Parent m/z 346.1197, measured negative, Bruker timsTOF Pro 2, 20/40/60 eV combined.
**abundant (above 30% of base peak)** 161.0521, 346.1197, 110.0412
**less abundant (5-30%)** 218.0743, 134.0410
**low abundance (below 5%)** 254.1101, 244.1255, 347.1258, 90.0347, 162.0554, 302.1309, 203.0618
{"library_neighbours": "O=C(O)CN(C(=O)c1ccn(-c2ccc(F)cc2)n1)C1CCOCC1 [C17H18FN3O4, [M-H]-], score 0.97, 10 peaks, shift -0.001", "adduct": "[M-H]-", "formula": "C17H18FN3O4", "fragments": "254.1101 C15H13FN3-, 244.1255 C14H15FN3-, 218.0743 C11H9FN3O-, 161.0521 C9H6FN2-, 90.0347 C6H4N-", "rdbe": "10", "smiles": "O=C(O)CN(C(=O)c1ccn(-c2cccc(F)c2)n1)C1CCOCC1", "name": "2-{1-[1-(3-fluorophenyl)-1H-pyrazol-3-yl]-N-(oxan-4-yl)formamido}acetic acid"}
